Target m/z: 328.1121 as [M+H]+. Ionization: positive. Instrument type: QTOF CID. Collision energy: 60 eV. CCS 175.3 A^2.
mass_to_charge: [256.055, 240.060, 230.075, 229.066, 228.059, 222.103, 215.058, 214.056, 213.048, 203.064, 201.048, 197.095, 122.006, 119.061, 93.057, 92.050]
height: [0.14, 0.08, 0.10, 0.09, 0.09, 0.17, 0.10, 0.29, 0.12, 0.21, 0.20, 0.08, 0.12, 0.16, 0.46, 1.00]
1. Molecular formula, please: C17H17N3O2S
2. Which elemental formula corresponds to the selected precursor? C17H18N3O2S+
3. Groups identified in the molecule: amide, pyridine, thiophene, imidazole
4. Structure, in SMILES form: Cc1ccn2c(NC(=O)C3CCCO3)c(-c3cccs3)nc2c1
5. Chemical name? N-[7-methyl-2-(thiophen-2-yl)imidazo[1,2-a]pyridin-3-yl]oxolane-2-carboxamide
